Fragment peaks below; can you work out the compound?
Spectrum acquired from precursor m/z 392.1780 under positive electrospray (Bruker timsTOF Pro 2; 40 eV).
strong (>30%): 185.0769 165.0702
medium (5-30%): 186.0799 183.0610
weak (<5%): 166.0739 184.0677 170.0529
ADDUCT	[M+H]+
FORMULA	C23H22FN3O2
SMILES	O=C(NC(c1ccccc1)c1ccc(F)cc1)c1cc(N2CCOCC2)ccn1
